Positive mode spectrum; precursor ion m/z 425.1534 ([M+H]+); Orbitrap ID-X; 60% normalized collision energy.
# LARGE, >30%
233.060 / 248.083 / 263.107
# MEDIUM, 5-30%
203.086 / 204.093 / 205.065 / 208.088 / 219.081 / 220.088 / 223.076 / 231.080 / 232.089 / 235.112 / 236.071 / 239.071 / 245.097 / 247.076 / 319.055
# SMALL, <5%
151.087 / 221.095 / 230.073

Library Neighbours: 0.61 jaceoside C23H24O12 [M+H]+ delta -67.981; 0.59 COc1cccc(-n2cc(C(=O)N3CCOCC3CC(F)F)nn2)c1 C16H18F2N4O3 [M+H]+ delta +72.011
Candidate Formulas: C21H18F2N6O2 (+0.5 ppm), C23H24N2O4S (+1.0 ppm), C17H27Cl2F5N2 (-2.4 ppm), C16H18F6N6O (+3.5 ppm), C14H24N4O11 (+4.6 ppm); 105 CHNOPSFCl formulas within 5 ppm
Formula: C23H24N2O4S
Smiles: CCCC1=C(C(=O)OCC)C(c2c(OC)ccc3ccccc23)N2C(=O)CSC2=N1
Name: ETHYL 5-(2-METHOXYNAPHTHALEN-1-YL)-3-OXO-7-PROPYL-2H,3H,5H-[1,3]THIAZOLO[3,2-A]PYRIMIDINE-6-CARBOXYLATE
